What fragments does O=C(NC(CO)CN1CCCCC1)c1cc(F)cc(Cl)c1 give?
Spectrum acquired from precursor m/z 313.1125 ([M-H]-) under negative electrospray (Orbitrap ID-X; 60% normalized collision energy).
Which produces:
strong (>30%): 41.998
medium (5-30%): 53.003 70.029 98.024 128.991 198.012
